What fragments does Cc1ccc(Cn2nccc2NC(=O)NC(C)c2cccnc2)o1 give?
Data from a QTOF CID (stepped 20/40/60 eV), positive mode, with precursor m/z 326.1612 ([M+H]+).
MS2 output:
95.0497:100[C6H7O+] 106.0657:31[C7H8N+] 110.0355:9[C4H4N3O+] 127.0619:6[C4H7N4O+] 149.0715:6[C8H9N2O+] 232.1194:34[C11H14N5O+]
CCS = 181.2
